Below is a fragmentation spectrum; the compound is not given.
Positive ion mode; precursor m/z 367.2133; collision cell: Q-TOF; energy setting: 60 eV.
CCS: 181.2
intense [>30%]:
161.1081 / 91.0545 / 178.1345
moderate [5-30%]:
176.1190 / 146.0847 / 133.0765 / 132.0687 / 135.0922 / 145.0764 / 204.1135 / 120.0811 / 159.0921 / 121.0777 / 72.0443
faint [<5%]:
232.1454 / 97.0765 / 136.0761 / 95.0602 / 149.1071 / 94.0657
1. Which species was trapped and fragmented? [M+H]+
2. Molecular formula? C21H26N4O2
3. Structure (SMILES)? Cc1ccnc(C2CCN(C(=O)CCNC(=O)Cc3ccccc3)CC2)n1
4. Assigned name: N-{3-[4-(4-methylpyrimidin-2-yl)piperidin-1-yl]-3-oxopropyl}-2-phenylacetamide
